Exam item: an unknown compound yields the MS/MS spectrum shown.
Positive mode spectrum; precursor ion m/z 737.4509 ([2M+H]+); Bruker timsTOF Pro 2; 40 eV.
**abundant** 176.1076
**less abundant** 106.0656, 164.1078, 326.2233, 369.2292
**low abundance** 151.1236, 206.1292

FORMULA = C21H28N4O2
SMILES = CC(C)C(=O)Nc1ccc(CNC(=O)N2CCC(n3cccc3)CC2)cc1
